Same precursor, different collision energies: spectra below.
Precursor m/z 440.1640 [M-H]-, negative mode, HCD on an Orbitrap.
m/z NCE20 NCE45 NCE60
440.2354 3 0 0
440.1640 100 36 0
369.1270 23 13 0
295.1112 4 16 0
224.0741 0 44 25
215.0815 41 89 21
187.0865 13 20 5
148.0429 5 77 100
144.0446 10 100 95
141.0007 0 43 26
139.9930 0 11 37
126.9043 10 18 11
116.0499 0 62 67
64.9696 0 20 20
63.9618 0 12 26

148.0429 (C5H10NO2S-) becomes the base peak at high energy, while 440.1640 (C23H26N3O4S-) holds that role at low energy.
{"fragments": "369.1270 C20H21N2O3S-, 295.1112 C14H19N2O3S-, 224.0741 C11H14NO2S-, 215.0815 C12H11N2O2-, 187.0865 C11H11N2O-, 148.0429 C5H10NO2S-, 141.0007 C6H5O2S-, 116.0499 C8H6N-", "formula": "C23H27N3O4S", "smiles": "C(=O)(NCC)C1Cc2ccccc2N1C(=O)c1ccc(S(=O)(=O)N2CCCCC2)cc1"}
